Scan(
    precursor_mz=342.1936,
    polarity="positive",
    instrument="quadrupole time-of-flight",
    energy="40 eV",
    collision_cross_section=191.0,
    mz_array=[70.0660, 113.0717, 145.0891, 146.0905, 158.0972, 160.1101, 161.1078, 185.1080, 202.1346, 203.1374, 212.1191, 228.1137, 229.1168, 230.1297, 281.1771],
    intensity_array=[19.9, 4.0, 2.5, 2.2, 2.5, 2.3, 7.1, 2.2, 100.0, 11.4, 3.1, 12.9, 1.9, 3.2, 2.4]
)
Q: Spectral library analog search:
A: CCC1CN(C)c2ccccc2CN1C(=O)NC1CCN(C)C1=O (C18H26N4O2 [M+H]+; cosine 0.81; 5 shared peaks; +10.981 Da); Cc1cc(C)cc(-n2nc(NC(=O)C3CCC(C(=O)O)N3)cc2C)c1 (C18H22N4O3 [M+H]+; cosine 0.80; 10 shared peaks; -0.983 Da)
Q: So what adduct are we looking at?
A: [M+H]+
Q: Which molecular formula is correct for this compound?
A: C18H23N5O2
Q: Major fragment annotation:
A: 228.1137 C13H14N3O+, 202.1346 C12H16N3+, 70.0660 C4H8N+
Q: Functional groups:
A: amide; urea; benzene ring; pyrrolidine; pyrazole
Q: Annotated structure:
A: Cc1cc(C)cc(-n2nc(NC(=O)C3CCCN3C(N)=O)cc2C)c1
